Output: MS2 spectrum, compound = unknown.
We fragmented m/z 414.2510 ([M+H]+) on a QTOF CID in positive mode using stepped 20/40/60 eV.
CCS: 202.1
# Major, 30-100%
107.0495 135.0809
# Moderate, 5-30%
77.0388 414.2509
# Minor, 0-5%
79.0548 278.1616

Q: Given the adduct [M+H]+, what is the neutral mass? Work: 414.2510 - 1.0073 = 413.2437 Da.
Against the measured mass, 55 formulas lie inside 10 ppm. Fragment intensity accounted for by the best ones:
C22H31N5O3 +2.5 ppm, 100%
C22H31F4N3 -4.1 ppm, 100%
C21H35NO7 +5.7 ppm, 100%
The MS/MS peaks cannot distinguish C22H31N5O3 from C22H31F4N3. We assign C22H31N5O3 (+2.5 ppm error, RDBE 10).
Taking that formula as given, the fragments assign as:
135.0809 C9H11O+, loss of C13H21N5O2
107.0495 C7H7O+, loss of C15H25N5O2; hydroxybenzyl
77.0388 C6H5+, loss of C16H27N5O3; phenyl
Substructures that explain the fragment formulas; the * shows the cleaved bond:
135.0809 *Cc1ccc(OCC)cc1
77.0388 *c1ccc(*)cc1
Formula C22H31N5O3 - structure c1(CN2CCN(C(=O)Cn3nc4n(c3=O)CCCCC4)CC2)ccc(OCC)cc1.
